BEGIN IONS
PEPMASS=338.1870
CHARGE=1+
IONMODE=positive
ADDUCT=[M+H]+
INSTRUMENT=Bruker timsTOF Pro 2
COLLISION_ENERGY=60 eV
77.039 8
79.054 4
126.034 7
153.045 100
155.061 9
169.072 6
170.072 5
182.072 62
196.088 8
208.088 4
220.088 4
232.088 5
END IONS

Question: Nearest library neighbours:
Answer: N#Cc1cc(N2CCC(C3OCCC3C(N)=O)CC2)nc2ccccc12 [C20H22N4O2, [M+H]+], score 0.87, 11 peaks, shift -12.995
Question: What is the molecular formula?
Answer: C20H23N3O2
Question: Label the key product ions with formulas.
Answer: 232.088 C15H10N3+; 196.088 C12H10N3+; 182.072 C11H8N3+; 170.072 C10H8N3+; 155.061 C10H7N2+; 153.045 C10H5N2+; 126.034 C9H4N+; 77.039 C6H5+
Question: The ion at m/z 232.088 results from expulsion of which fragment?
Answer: C5H14O2
Question: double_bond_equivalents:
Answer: 11
Question: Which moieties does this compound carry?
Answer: alcohol, nitrile, benzene ring, pyridine, piperidine
Question: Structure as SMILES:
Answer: CCOC1CC(O)C12CCN(c1cc(C#N)c3ccccc3n1)CC2
